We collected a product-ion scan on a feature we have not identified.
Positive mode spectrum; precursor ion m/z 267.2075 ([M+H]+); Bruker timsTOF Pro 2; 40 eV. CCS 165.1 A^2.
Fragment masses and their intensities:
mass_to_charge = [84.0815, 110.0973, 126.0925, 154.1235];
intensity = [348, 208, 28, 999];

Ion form [M+H]+; neutral M computed as 267.2075 - 1.0073 = 266.2002.
Candidates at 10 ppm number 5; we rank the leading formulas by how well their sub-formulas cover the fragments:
C15H26N2O2 +3.0 ppm, 100%
C8H23FN8O +8.8 ppm, 85%
C8H26N8S +0.4 ppm, 22%
Most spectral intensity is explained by C15H26N2O2; it sits at +3.0 ppm with RDBE 4.
Fragment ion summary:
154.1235 C9H16NO+, loss of C6H11NO
110.0973 C7H12N+, loss of C8H15NO2
84.0815 C5H10N+, loss of C10H17NO2; tetrahydropyridinium (piperidine type)
Which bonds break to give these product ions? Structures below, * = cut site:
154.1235 *CN1CCCC2COCCC21
84.0815 *N1CCCCC1
Confirmed: C1CCN(C(=O)CN2CCCC3COCCC32)CC1 (C15H26N2O2).
